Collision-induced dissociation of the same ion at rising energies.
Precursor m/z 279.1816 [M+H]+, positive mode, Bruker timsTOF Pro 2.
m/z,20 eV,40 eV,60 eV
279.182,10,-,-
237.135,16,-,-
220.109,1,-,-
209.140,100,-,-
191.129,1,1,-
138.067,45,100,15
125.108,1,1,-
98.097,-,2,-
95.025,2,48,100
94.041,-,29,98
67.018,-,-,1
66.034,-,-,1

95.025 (C4H3N2O+) becomes the base peak at high energy, while 209.140 (C10H17N4O+) holds that role at low energy.
FRAGMENTS: 237.135 C11H17N4O2+; 209.140 C10H17N4O+; 138.067 C6H8N3O+; 95.025 C4H3N2O+; 94.041 C4H4N3+
FORMULA: C14H22N4O2
SMILES: CCCC1C(=O)NCCN1C(=O)c1ccnn1C(C)C
